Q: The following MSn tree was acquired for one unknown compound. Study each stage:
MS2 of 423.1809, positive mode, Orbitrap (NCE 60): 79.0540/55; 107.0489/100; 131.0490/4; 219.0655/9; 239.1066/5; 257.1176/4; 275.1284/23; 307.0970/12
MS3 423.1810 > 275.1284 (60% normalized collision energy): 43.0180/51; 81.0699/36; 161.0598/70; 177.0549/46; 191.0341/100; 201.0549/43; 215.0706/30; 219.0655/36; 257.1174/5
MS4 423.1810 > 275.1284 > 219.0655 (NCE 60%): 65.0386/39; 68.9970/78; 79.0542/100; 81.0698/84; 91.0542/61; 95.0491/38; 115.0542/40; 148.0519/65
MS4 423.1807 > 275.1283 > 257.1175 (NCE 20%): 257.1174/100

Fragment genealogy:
C25H27O6+ -(C9H8O2)-> C16H19O4+ -(C4H8)-> C12H11O4+
C25H27O6+ -(C9H8O2)-> C16H19O4+ -(H2O)-> C16H17O3+
Adduct: [M+H]+
Formula: C25H26O6
Np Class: Shikimates and Phenylpropanoids > Coumarins
Smiles: CC1Oc2c(c(O)c3c(c2C(CC(=O)O)c2ccccc2)OC(C)(C)C=C3)C(=O)C1C
Name: 3-[(7S,8S)-5-hydroxy-2,2,7,8-tetramethyl-6-oxo-7,8-dihydropyrano[3,2-g]chromen-10-yl]-3-phenylpropanoic acid
